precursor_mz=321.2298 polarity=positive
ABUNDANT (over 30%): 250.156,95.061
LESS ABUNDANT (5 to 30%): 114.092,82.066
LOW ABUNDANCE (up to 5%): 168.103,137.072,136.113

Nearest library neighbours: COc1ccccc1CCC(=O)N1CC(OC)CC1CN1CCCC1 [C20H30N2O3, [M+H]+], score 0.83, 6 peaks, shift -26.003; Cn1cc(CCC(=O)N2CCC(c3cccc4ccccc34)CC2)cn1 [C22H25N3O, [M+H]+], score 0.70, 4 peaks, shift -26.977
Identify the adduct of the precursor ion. [M+H]+
Formula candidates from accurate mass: C14H29FN4O3 (+0.5 ppm), C17H28N4O2 (+4.1 ppm), C17H36OS2 (+5.5 ppm), C12H26F2N8 (-7.3 ppm), C22H28N2 (-8.5 ppm); 12 CHNOPSFCl formulas within 10 ppm
Give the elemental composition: C17H28N4O2
Suggested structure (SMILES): COC1CC(CN2CCCC2)N(C(=O)CCc2cnn(C)c2)C1
Which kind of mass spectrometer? Bruker timsTOF Pro 2
Which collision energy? 40 eV
